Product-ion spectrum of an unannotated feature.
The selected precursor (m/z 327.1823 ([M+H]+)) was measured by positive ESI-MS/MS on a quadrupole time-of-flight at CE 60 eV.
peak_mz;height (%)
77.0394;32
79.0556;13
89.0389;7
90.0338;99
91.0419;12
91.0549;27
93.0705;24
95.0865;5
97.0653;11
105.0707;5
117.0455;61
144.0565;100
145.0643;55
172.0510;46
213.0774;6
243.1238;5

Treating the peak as [M+H]+ leaves a neutral of 327.1823 - 1.0073 = 326.1750 Da.
At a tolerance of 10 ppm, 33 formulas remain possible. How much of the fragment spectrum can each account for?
C11H22N10S +0.2 ppm, 89%
C18H22N4O2 +2.3 ppm, 100%
C11H19FN10O +7.0 ppm, 100%
C16H21F3N4 +9.8 ppm, 100%
No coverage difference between C18H22N4O2 and C16H21F3N4 was observed; formula = C18H22N4O2 (+2.3 ppm, RDBE 10).
Explained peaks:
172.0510 C9H6N3O+, loss of C9H17NO
144.0565 C8H6N3+, loss of C10H17NO2
91.0549 C7H7+, loss of C11H16N4O2
90.0338 C6H4N+, loss of C12H19N3O2
77.0394 C6H5+, loss of C12H18N4O2; phenyl
Everything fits CC1(C)C(NC(=O)c2cccc(-n3cncn3)c2)C2CCCOC21, a C18H22N4O2 molecule.
Stereochemistry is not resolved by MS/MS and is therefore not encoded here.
